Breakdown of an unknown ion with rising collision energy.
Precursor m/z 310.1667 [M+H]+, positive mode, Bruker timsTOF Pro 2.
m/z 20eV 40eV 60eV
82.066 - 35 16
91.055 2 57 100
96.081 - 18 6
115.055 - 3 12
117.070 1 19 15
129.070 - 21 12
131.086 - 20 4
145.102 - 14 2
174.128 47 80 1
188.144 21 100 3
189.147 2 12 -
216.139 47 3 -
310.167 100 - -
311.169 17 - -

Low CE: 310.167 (C17H20N5O+) most intense. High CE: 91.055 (C7H7+) most intense.
1. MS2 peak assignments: 216.139 C14H18NO+; 188.144 C13H18N+; 174.128 C12H16N+; 145.102 C11H13+; 131.086 C10H11+; 129.070 C10H9+; 117.070 C9H9+; 115.055 C9H7+
2. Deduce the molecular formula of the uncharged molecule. C17H19N5O
3. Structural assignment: N#Cc1ncn(CC(=O)N2CCC(Cc3ccccc3)CC2)n1
